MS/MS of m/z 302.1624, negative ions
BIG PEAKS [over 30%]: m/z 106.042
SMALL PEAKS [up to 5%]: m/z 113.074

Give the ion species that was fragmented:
[M-H]-
What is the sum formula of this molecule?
C15H21N5O2
Elemental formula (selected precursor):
C15H20N5O2-
Any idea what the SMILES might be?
CC(C)(C)n1cc(C#N)cc1NC(=O)NCC1CCC(=O)N1
Which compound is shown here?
3-(1-tert-butyl-4-cyano-1H-pyrrol-2-yl)-1-[(5-oxopyrrolidin-2-yl)methyl]urea
Instrument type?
Bruker timsTOF Pro 2
Energy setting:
40 eV
CCS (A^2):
180.8
